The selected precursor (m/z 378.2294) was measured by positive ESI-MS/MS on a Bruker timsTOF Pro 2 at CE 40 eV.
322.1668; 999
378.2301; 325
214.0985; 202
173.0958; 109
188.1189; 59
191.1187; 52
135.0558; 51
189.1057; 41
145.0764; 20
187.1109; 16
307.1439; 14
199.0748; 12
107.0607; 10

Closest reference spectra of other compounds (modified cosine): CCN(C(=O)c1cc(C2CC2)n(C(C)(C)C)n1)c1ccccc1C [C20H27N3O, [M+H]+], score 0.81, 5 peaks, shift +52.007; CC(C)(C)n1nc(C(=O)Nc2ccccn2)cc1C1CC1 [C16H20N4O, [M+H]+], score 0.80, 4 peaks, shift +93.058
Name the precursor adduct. [M+H]+
Which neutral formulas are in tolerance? C22H27N5O (+1.5 ppm), C21H32ClN3O (-3.4 ppm), C17H33FN3O3P (-5.9 ppm), C18H33ClFN3O2 (-6.4 ppm); 32 CHNOPSFCl formulas within 10 ppm
Q: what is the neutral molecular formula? C22H27N5O
Can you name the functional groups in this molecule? amide; benzene ring; pyridine; pyrazole
Structure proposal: CCC(C)n1ncc(C(=O)Nc2ccc3nc(N(C)C)ccc3c2)c1C1CC1
